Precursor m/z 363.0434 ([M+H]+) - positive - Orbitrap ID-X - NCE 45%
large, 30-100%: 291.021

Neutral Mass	362.0357
Candidate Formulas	C14H8ClF5N4 (+1.0 ppm), C18H12ClFO5 (+1.1 ppm), C11H15Cl2F3N4S (+4.0 ppm), C9H16F5O5PS (-4.1 ppm); 87 CHNOPSFCl formulas within 5 ppm
Formula	C18H12ClFO5
Groups	carboxylic acid, benzene ring, aryl fluoride, aryl chloride
Smiles	CC(Oc1ccc2c(-c3ccc(F)cc3Cl)cc(=O)oc2c1)C(=O)O
